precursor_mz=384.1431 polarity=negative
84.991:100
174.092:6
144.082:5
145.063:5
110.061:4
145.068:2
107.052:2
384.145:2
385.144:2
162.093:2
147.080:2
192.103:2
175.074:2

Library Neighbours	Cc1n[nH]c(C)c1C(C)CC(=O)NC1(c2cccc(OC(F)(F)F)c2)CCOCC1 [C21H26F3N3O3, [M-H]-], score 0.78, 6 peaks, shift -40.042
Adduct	[M-H]-
Candidate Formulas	C19H22F3NO4 (+0.7 ppm), C14H23ClF3N5O2 (+3.0 ppm), C9H23F4N7O3S (-4.0 ppm), C20H23F4NS (+4.3 ppm), C10H24FN9O2S2 (+6.6 ppm); 94 CHNOPSFCl formulas within 10 ppm
Formula	C19H22F3NO4
Groups	amide; benzene ring; trifluoromethyl
Smiles	C1COCC12CC2C(=O)NC1(c2cccc(OC(F)(F)F)c2)CCOCC1
Instrument	Bruker timsTOF Pro 2
Collision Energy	40 eV
Ccs	186.8
